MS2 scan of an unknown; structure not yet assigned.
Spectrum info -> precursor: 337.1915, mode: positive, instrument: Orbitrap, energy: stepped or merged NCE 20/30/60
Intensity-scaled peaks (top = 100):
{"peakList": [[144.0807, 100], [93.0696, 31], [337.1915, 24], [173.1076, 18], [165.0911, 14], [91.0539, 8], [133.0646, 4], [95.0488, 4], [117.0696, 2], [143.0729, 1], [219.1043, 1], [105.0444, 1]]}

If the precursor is [M+H]+, then M = 337.1915 - 1.0073 = 336.1842 Da.
Filtering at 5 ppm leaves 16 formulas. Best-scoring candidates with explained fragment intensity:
C14H24N8S -0.7 ppm, 95%
C8H23F3N8O3 -0.9 ppm, 72%
C21H24N2O2 +1.3 ppm, 100%
C18H25FN2O3 -2.1 ppm, 99%
C16H25ClN6 +3.9 ppm, 87%
The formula C21H24N2O2 best accounts for the observed fragments, at +1.3 ppm and RDBE 11.
Candidate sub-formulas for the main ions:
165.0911 C10H13O2+, loss of C11H12N2
144.0807 C10H10N+, loss of C11H15NO2
93.0696 C7H9+, loss of C14H16N2O2
91.0539 C7H7+, loss of C14H18N2O2
Here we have Catharanthine, C21H24N2O2, whose SMILES is CCC1=CC2CN3CCc4c([nH]c5ccccc45)C(C(=O)OC)(C2)C13.
Metabolite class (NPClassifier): Alkaloids / Tryptophan alkaloids
From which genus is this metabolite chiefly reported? Catharanthus
